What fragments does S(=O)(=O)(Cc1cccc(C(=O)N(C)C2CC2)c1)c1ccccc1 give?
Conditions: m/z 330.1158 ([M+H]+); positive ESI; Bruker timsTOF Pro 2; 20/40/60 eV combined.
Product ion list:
m/z 330.117 intensidad 5 <C18H20NO3S+>, m/z 259.044 intensidad 100 <C14H11O3S+>, m/z 133.029 intensidad 3, m/z 131.086 intensidad 3, m/z 129.070 intensidad 3, m/z 118.042 intensidad 27 <C8H6O+>, m/z 90.047 intensidad 27 <C7H6+>, m/z 89.039 intensidad 10 <C7H5+>
CCS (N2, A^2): 175.6
